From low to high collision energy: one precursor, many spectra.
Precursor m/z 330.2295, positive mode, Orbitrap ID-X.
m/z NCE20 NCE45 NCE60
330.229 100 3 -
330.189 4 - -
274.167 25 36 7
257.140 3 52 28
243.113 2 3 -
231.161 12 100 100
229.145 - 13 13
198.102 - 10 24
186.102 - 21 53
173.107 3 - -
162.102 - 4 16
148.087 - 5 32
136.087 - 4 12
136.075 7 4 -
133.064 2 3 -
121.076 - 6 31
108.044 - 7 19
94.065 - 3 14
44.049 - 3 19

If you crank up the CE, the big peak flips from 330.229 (C18H28N5O+) to 231.161 (C13H19N4+).
1. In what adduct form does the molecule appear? [M+H]+
2. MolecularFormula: C18H27N5O
3. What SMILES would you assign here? CC(C)(C)NC(=O)N1CC2CN(c3ccc(C4CC4)nn3)CC2C1
